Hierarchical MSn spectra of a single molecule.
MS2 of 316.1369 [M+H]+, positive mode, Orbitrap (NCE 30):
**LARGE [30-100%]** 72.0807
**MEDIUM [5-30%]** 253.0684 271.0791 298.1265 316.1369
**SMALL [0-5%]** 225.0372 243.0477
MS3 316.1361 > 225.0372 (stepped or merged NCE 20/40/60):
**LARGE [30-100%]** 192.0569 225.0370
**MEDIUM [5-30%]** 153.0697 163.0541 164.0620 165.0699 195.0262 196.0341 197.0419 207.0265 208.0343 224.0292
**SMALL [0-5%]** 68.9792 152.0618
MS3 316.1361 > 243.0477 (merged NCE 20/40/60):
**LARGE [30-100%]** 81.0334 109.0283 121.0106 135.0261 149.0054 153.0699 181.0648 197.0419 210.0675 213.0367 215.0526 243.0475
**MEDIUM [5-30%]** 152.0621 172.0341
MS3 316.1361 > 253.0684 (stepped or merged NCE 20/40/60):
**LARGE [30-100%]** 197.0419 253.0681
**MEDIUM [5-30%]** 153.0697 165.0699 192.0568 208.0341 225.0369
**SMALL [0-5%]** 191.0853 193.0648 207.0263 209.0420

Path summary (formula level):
C18H22NO2S+ -(C4H13NO)-> C14H9OS+
C18H22NO2S+ -(C4H11N)-> C14H11O2S+
C18H22NO2S+ -(C2H9NO)-> C16H13OS+
Formula	C18H21NO2S
Smiles	CN(C)CCOc1cccc2c1Sc1ccccc1CC2O
Name	6-[2-(dimethylamino)ethoxy]-10,11-dihydrodibenzo[b,f]thiepin-10-ol
